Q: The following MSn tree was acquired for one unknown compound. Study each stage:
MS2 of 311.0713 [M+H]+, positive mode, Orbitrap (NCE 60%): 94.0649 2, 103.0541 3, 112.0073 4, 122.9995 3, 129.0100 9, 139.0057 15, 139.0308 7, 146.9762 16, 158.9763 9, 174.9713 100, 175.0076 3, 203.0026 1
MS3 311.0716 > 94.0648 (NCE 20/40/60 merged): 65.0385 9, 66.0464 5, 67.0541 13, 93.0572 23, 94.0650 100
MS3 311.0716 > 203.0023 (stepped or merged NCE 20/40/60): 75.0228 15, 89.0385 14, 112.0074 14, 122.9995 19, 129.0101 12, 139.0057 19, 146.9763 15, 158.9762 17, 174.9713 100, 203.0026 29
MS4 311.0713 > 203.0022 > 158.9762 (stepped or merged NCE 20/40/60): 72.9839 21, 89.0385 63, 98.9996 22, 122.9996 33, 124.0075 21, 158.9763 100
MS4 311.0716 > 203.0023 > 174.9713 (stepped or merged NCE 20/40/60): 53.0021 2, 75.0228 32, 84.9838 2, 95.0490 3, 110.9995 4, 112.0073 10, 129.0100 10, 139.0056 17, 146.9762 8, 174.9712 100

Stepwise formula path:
C15H17Cl2N2O+ -(C9H9Cl2NO)-> C6H8N+
C15H17Cl2N2O+ -(C6H8N2)-> C9H9Cl2O+ -(C2H4O)-> C7H5Cl2+
C15H17Cl2N2O+ -(C6H8N2)-> C9H9Cl2O+ -(C2H4)-> C7H5Cl2O+
Question: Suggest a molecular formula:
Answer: C15H16Cl2N2O
Question: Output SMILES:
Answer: CCOc1c(Cl)cc(Cl)cc1CNCc1cccnc1
